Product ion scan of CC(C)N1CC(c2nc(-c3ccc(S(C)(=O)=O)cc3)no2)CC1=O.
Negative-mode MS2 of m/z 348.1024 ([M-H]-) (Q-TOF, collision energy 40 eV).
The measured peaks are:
132.0334(3%)
155.0668(5%)
172.0652(4%)
184.0640(100%)
200.0618(3%)
262.0398(3%)
262.0474(6%)
263.0520(9%)
269.1122(7%)
Ion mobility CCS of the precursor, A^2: 191.8
